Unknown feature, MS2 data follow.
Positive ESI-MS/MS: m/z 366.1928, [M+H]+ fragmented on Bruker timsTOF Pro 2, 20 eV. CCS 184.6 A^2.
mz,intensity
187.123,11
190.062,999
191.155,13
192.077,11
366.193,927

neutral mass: 365.1852
precursor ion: C20H24N5O2+
fragments: 190.062 C9H8N3O2+
formula: C20H23N5O2
rdbe: 12
groups: amide, methoxy, aniline nitrogen, benzene ring, pyridine, pyrazole
smiles: COc1c(C(=O)N2CC(C)CN(C)c3ccccc32)cnc2c1cnn2C
